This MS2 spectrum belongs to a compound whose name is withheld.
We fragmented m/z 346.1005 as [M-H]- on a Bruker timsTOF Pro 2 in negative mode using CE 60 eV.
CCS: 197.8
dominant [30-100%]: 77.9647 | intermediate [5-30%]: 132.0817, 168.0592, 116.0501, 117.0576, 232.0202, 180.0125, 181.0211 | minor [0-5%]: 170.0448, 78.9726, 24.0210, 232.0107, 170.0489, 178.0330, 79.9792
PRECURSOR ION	C14H21ClN3O3S-
FORMULA	C14H22ClN3O3S
GROUPS	sulfonamide; urea; benzene ring; aryl chloride
NAME	1-{2-[2-chloro-5-(propan-2-yl)benzenesulfonamido]ethyl}-3,3-dimethylurea
SMILES	CC(C)c1ccc(Cl)c(S(=O)(=O)NCCNC(=O)N(C)C)c1
